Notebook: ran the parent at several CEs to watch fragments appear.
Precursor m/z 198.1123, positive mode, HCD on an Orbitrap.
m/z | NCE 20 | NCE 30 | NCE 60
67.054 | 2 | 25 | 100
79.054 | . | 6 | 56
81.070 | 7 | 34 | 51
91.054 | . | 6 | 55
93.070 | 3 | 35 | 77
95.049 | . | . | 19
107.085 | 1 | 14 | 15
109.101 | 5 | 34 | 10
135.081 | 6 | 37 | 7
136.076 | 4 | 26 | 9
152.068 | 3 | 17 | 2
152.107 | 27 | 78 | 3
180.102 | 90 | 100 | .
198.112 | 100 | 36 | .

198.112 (C10H16NO3+) is most intense at low collision energy but is overtaken by 67.054 (C5H7+) at high collision energy.
ADDUCT: [M+H]+
FORMULA: C10H15NO3
SMILES: O=C1CC(C(=O)O)C2CCCCC2N1
NAME: 2-oxo-decahydroquinoline-4-carboxylic acid
